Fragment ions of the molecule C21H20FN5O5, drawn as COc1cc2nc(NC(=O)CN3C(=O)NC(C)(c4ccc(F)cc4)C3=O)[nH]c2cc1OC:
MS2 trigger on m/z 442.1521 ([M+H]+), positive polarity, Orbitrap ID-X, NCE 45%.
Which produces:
109.045 62
138.072 34
150.072 179
163.075 25
164.051 41
178.063 67
179.070 92
193.079 126
194.093 999
206.093 39
220.073 60
277.095 26
